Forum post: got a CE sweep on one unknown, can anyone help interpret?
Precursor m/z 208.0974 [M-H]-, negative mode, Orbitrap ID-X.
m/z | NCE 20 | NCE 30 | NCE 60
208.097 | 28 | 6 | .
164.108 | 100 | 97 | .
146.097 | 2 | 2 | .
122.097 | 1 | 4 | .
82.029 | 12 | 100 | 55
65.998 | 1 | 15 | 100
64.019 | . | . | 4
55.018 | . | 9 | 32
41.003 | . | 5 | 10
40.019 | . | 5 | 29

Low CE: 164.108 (C10H14NO-) most intense. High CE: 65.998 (C3NO-) most intense.
Q: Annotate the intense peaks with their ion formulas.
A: 164.108 C10H14NO-; 82.029 C4H4NO-; 65.998 C3NO-
Q: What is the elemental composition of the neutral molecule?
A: C11H15NO3
Q: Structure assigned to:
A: 3-cyclohexyl-5-methyl-1,2-oxazole-4-carboxylic acid
Q: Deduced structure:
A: Cc1onc(C2CCCCC2)c1C(=O)O
